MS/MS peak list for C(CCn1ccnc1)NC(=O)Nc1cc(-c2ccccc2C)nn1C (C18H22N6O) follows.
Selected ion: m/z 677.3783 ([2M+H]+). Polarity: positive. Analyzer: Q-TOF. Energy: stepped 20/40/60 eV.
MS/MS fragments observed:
{"mz": [339.193, 215.093, 188.121, 152.079, 271.166], "intensity": [999, 53, 49, 39, 20], "ion": ["C18H23N6O+", "C11H11N4O+", "", "", ""]}
